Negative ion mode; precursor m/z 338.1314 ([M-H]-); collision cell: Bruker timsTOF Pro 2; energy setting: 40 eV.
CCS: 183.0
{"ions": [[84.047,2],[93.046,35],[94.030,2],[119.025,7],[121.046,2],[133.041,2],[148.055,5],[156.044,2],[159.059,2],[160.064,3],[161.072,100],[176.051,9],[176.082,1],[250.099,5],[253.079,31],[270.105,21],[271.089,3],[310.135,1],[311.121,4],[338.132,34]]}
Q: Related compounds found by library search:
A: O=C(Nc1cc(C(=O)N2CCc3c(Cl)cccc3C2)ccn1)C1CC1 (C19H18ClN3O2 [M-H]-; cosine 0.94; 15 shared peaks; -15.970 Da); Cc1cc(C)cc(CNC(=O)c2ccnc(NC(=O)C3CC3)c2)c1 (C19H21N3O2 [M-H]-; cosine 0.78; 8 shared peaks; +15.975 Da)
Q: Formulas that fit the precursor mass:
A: C11H20ClF2N7O (+0.2 ppm), C19H18FN3O2 (+1.1 ppm), C9H22ClN9OS (+8.9 ppm); 48 CHNOPSFCl formulas within 10 ppm
Q: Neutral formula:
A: C19H18FN3O2
Q: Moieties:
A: amide, benzene ring, pyridine, aryl fluoride
Q: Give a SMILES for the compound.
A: O=C(Nc1cc(C(=O)N2CCc3c(F)cccc3C2)ccn1)C1CC1
